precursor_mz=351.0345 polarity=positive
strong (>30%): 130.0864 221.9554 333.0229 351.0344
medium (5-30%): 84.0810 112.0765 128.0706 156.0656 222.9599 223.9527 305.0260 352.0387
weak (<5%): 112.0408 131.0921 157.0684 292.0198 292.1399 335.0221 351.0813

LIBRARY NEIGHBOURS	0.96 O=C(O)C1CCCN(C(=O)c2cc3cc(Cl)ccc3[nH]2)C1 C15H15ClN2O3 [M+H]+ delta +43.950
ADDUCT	[M+H]+
FORMULA	C15H15BrN2O3
FRAGMENTS	333.0229 C15H14BrN2O2+, 305.0260 C14H14BrN2O+, 221.9554 C9H5BrNO+, 156.0656 C7H10NO3+, 130.0864 C6H12NO2+, 128.0706 C6H10NO2+, 112.0765 C6H10NO+, 84.0810 C5H10N+
DIAGNOSTIC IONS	84.0810 = tetrahydropyridinium (piperidine type)
SMILES	O=C(c1cc2ccc(Br)cc2[nH]1)N1CCCC(C(=O)O)C1
NAME	1-(6-bromo-1H-indole-2-carbonyl)piperidine-3-carboxylic acid
INSTRUMENT	Bruker timsTOF Pro 2
COLLISION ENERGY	20 eV
CCS	172.4
